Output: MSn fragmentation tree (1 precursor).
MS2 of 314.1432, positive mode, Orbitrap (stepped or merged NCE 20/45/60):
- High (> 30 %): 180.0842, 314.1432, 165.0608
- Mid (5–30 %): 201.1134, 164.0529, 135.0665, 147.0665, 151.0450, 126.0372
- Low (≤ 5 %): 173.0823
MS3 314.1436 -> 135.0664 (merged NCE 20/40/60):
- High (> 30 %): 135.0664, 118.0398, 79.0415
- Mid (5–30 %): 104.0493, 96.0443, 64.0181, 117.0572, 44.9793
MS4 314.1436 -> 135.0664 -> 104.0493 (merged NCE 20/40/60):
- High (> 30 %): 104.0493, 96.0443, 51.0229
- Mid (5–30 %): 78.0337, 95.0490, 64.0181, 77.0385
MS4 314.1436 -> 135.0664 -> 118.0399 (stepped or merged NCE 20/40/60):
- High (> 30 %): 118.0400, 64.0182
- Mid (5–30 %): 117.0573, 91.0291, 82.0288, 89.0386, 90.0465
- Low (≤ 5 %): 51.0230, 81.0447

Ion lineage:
C16H20N5S+ -(C10H13NS)-> C6H7N4+ -(H3N)-> C6H4N3+
{"adduct": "[M+H]+", "formula": "C16H19N5S", "smiles": "CCc1csc(C2CCCN(c3ncnc4[nH]ccc34)C2)n1"}
